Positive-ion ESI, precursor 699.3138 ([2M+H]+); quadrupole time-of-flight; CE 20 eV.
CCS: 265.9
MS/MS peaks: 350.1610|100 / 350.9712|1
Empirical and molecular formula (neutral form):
C19H19N5O2
What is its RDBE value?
13
